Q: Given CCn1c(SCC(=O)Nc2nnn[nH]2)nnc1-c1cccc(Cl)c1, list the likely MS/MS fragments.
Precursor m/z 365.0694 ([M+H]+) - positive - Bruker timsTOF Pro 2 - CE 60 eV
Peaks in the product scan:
(102.047,0.059)
(111.000,0.253)
(137.003,0.120)
(138.011,1.000)
(138.995,0.245)
(153.021,0.069)
(154.030,0.097)
(165.022,0.054)
(180.035,0.049)
(212.005,0.153)
(238.021,0.141)
